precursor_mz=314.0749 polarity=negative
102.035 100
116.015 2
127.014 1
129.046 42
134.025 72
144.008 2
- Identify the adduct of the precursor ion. [M-H]-
- What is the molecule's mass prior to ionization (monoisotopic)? 315.0819
- What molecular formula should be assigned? C16H11F2N3O2
- Suggested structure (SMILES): O=C(Nc1ccc(OC(F)F)cc1)c1cnc2ccccc2n1
- Instrument: Bruker timsTOF Pro 2
- Collision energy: 40 eV
- Collision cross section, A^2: 172.9
